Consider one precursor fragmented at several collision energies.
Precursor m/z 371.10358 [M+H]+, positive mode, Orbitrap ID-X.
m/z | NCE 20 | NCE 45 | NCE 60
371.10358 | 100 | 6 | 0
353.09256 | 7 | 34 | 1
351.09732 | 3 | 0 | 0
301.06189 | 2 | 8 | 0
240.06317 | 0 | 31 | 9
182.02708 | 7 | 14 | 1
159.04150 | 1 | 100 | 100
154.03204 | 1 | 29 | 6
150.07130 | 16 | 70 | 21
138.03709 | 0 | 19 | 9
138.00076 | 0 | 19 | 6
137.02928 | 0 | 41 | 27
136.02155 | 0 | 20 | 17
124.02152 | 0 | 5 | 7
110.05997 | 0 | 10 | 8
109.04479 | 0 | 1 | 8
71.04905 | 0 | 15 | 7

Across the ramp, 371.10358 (C17H18F3N2O2S+) is the base peak at the low end and 159.04150 (C8H6F3+) at the high end.
formula: C17H17F3N2O2S
smiles: CN(Cc1ccccc1C(F)(F)F)C(=O)c1cnc(C2CCCO2)s1
